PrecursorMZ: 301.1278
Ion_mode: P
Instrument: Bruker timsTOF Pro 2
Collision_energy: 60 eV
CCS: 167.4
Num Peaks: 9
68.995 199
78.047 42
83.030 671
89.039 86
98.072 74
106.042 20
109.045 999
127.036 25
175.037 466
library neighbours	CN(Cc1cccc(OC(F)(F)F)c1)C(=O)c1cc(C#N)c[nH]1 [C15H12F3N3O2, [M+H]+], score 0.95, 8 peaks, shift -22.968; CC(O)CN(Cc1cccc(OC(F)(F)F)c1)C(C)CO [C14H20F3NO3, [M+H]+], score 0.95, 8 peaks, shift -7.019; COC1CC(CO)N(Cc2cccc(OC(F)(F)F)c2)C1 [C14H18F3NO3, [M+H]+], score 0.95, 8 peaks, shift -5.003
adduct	[M+H]+
candidate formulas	C8H21FN6OS2 (+1.0 ppm), C8H21N4O6P (+2.2 ppm), C13H15F3N4O (+2.4 ppm), C11H21FO8 (-5.1 ppm), C15H16N4O3 (-5.7 ppm); 38 CHNOPSFCl formulas within 10 ppm
formula	C13H15F3N4O
fragments	175.037 C8H6F3O+, 98.072 C4H8N3+, 68.995 CF3+
smiles	Cc1nc(CCNCc2cccc(OC(F)(F)F)c2)n[nH]1
